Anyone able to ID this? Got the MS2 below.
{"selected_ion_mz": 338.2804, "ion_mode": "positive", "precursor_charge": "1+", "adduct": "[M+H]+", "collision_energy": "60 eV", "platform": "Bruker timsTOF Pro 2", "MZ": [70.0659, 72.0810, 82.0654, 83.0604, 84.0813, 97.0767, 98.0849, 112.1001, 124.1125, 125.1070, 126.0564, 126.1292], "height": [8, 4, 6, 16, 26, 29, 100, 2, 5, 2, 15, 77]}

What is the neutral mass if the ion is [M+H]+? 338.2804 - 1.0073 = 337.2731 Da.
Candidates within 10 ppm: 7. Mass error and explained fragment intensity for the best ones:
C19H35N3O2 +0.6 ppm, 100%
C12H35N9S -1.5 ppm, 75%
C15H31N9 +8.5 ppm, 95%
Alternative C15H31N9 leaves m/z 126.0564 unexplained; C19H35N3O2 annotates it as C6H8NO2+.
Top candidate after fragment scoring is C19H35N3O2 at +0.6 ppm with RDBE 4.
Proposed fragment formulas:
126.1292 C8H16N+, loss of C11H20N2O2
98.0849 C5H10N2+, loss of C14H26NO2
97.0767 C5H9N2+, loss of C14H27NO2
84.0813 C5H10N+, loss of C14H26N2O2; tetrahydropyridinium (piperidine type)
83.0604 C4H7N2+, loss of C15H29NO2
Fragment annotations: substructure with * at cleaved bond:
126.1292 *C1CCN(CCC)CC1
83.0604 *N1CCN(*)CC1
Taken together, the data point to CCCN1CCC(N2CCN(C(=O)CC3(O)CCCC3)CC2)CC1 (C19H35N3O2).
